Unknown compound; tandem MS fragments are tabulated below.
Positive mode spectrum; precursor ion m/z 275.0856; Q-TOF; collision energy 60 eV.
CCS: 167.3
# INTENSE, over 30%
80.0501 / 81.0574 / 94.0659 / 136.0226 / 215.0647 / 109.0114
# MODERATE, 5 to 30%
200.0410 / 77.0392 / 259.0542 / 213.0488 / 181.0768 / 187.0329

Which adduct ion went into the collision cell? [M+H]+
What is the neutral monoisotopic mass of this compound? 274.0776
What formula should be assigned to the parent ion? C14H15N2O2S+
Annotate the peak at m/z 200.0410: C11H8N2S+
Formula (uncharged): C14H14N2O2S
In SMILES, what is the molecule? n1c(C=Cc2cccs2)ncc(C(=O)O)c1C(C)C
